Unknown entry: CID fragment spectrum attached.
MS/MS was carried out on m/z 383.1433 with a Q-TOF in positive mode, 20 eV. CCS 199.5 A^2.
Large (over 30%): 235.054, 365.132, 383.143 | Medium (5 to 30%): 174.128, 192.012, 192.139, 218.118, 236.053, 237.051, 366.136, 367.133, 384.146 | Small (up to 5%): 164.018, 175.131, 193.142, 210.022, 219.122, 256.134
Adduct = [M+H]+
Fragments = 365.132 C21H21N2O2S+; 218.118 C13H16NO2+; 192.139 C12H18NO+; 192.012 C9H6NO2S+; 174.128 C12H16N+
Neutral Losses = H2O (water) to 365.132
Formula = C21H22N2O3S
Groups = amide, benzene ring, morpholine, thiophene
Smiles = CCc1ccc(C2CN(C(=O)Cc3coc(-c4cccs4)n3)CCO2)cc1
Name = 1-[2-(4-ethylphenyl)morpholin-4-yl]-2-[2-(thiophen-2-yl)-1,3-oxazol-4-yl]ethan-1-one
